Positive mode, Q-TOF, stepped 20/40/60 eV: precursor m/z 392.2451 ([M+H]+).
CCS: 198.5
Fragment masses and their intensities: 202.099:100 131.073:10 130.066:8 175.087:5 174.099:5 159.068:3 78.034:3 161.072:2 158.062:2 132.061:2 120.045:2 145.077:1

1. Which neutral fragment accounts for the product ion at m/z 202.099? C12H18N2
2. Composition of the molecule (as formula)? C23H29N5O
3. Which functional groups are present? tertiary amine; aniline nitrogen; benzene ring; pyridine; piperazine; pyrazole
4. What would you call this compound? 1-{[1,3-dimethyl-5-(pyridin-3-yloxy)-1H-pyrazol-4-yl]methyl}-4-(2,3-dimethylphenyl)piperazine
5. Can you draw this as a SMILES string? c1ccc(Oc2c(CN3CCN(c4cccc(C)c4C)CC3)c(C)nn2C)cn1
